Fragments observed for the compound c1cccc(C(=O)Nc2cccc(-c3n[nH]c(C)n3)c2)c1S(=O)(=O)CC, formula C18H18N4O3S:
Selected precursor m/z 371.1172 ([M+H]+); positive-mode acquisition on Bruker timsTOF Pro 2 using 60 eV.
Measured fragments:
(168.9957 | 100),
(104.0259 | 42),
(97.0114 | 19),
(113.0058 | 12),
(151.9932 | 11),
(141.0012 | 10),
(121.0286 | 10),
(76.0307 | 7),
(120.0210 | 7),
(85.0106 | 6),
(277.1088 | 4),
(77.0384 | 4),
(125.0061 | 4),
(201.0777 | 3),
(122.9901 | 3),
(92.0257 | 2)
CCS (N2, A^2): 179.2
